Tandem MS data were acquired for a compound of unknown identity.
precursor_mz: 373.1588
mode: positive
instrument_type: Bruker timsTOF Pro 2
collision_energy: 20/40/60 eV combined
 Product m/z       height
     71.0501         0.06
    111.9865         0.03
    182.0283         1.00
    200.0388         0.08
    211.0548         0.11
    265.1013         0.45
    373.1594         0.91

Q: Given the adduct [M+H]+, what is the neutral mass? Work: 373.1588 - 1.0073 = 372.1515 Da.
95 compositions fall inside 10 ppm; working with C20H24N2O3S (+2.0 ppm; RDBE 10).
Key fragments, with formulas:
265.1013 C13H17N2O2S+, loss of C7H8O
182.0283 C8H8NO2S+, loss of C12H17NO
71.0501 C4H7O+, loss of C16H18N2O2S
Result: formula C20H24N2O3S, SMILES Cc1ccc(OC2CCN(C(=O)c3csc(C4CCCO4)n3)CC2)cc1
